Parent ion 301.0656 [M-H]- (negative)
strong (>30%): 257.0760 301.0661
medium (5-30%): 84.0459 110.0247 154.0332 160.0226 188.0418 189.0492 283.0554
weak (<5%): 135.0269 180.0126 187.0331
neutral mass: 302.0725
candidate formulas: C8H14N8OS2 (-1.1 ppm), C15H14N2O3S (+1.2 ppm), C10H9F3N6O2 (-3.4 ppm), C11H18F3O2PS (+3.8 ppm); 60 CHNOPSFCl formulas within 10 ppm
formula: C15H14N2O3S
precursor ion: C15H13N2O3S-
smiles: O=C(O)C1CC1C(=O)NCc1csc(-c2ccccc2)n1
instrument: Bruker timsTOF Pro 2
collision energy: stepped 20/40/60 eV
ccs: 176.8
